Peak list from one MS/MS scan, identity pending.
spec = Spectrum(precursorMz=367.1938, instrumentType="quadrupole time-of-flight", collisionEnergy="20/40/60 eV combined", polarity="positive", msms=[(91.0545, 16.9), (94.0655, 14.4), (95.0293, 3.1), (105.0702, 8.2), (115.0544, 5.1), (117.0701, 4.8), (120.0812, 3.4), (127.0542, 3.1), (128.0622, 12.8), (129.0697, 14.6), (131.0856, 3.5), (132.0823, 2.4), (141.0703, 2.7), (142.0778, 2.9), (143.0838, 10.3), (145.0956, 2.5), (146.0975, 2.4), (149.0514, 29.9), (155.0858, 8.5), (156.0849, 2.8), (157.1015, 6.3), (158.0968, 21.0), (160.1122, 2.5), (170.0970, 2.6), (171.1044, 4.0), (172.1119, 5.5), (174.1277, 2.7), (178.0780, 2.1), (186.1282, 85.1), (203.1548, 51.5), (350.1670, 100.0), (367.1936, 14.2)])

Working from [M+H]+: M = 367.1938 - 1.0073 = 366.1865 Da.
Entry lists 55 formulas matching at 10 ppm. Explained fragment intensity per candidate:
C18H24F2N4O2 -0.6 ppm, 96%
C23H27ClN2 +0.7 ppm, 88%
C21H23FN4O +2.6 ppm, 96%
C24H22N4 +5.7 ppm, 88%
C14H20F2N10 +6.8 ppm, 96%
Both C21H23FN4O and C14H20F2N10 account for the product ions equally. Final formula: C21H23FN4O (+2.6 ppm, RDBE 12).
Consistent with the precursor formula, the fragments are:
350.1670 C21H21FN3O+, loss of ammonia (H3N)
203.1548 C13H19N2+, loss of C8H5FN2O
186.1282 C13H16N+, loss of C8H8FN3O
158.0968 C11H12N+, loss of C10H12FN3O
155.0858 C12H11+, loss of C9H13FN4O
149.0514 C8H6FN2+, loss of C13H18N2O
129.0697 C10H9+, loss of C11H15FN4O
94.0655 C6H8N+, loss of C15H16FN3O
91.0545 C7H7+, loss of C14H17FN4O
Fragments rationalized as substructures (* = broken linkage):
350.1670 *CC1(c2ccccc2)CCN(Cc2nc(-c3ccc(F)cc3)no2)CC1
203.1548 *CN1CCC(CN)(c2ccccc2)CC1
186.1282 *CN1CCC(C*)(c2ccccc2)CC1
158.0968 *N1CCC(*)(c2ccccc2)CC1
Here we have 1-(1-{[3-(4-fluorophenyl)-1,2,4-oxadiazol-5-yl]methyl}-4-phenylpiperidin-4-yl)methanamine, C21H23FN4O, whose SMILES is NCC1(c2ccccc2)CCN(Cc2nc(-c3ccc(F)cc3)no2)CC1.
